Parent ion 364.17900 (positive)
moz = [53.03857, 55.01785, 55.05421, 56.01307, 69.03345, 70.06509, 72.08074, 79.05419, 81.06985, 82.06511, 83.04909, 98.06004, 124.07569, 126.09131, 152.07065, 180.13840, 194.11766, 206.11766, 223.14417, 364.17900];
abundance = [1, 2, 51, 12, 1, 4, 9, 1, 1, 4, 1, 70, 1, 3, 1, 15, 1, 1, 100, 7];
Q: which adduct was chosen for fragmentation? [M+H]+. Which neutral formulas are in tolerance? C12H26ClN9S (-0.9 ppm), C19H26ClN3O2 (+1.0 ppm), C15H27FN3O4P (-1.6 ppm), C14H26ClF4N3O (+4.6 ppm); 27 CHNOPSFCl formulas within 5 ppm. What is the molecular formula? C19H26ClN3O2. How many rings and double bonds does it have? 8. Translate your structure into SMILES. Cc1ccc(Cl)cc1NC(=O)N1CCC(CC(=O)N2CCCC2)CC1. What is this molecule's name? N-(5-CHLORO-2-METHYLPHENYL)-4-[2-OXO-2-(PYRROLIDIN-1-YL)ETHYL]PIPERIDINE-1-CARBOXAMIDE. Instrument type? Orbitrap ID-X, MSn scans merged into one pseudo-MS2. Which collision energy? NCE 15/20/40/60 merged.
